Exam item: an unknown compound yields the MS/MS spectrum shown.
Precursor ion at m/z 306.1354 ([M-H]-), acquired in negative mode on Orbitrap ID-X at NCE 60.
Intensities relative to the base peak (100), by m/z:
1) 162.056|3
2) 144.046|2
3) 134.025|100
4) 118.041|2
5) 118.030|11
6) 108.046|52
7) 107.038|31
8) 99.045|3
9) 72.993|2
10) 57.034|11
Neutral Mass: 307.1420
Precursor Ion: C16H20NO5-
Fragments: 162.056 C9H8NO2-, 134.025 C7H4NO2-, 118.030 C7H4NO-, 108.046 C6H6NO-, 107.038 C6H5NO-, 57.034 C3H5O-
Formula: C16H21NO5
Rdbe: 7
Groups: carboxylic acid, amide, benzene ring
Smiles: C(=O)(Nc1ccccc1OCCC)C1CC(C)C(C(=O)O)O1
